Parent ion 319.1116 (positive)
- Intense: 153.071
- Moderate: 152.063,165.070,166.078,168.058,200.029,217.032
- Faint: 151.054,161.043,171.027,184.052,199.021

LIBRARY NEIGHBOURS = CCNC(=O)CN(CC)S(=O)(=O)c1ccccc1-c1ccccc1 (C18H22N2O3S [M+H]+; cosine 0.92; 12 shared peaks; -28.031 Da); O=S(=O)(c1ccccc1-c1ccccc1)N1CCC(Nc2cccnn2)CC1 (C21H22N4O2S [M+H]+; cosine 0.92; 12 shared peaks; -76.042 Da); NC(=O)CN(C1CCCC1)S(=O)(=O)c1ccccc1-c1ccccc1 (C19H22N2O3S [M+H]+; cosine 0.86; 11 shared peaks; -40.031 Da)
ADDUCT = [M+H]+
CANDIDATE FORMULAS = C16H18N2O3S (+1.6 ppm), C19H14F4 (+3.6 ppm), C11H19ClN6OS (+4.3 ppm), C10H18ClF3N4O2 (-8.5 ppm); 64 CHNOPSFCl formulas within 10 ppm
FORMULA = C16H18N2O3S
NAME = N-methyl-2-{N-methyl[1,1'-biphenyl]-2-sulfonamido}acetamide
SMILES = CNC(=O)CN(C)S(=O)(=O)c1ccccc1-c1ccccc1
INSTRUMENT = Bruker timsTOF Pro 2
COLLISION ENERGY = 40 eV
CCS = 167.5
